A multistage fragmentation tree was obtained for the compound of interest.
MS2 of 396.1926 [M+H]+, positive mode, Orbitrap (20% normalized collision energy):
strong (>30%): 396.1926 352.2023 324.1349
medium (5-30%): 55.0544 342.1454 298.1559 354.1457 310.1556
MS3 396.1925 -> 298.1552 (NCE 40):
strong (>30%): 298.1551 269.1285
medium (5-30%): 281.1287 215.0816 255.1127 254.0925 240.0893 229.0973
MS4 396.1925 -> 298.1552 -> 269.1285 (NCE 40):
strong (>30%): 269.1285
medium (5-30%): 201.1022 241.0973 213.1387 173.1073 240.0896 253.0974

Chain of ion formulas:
C22H26N3O4+ -(C5H6O2)-> C17H20N3O2+ -(CH3N)-> C16H17N2O2+
{"formula": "C22H25N3O4", "smiles": "O=C1Nc2nc(-c3c(O)cccc3OCC3CC3)cc(C3CCCNC3)c2CO1"}
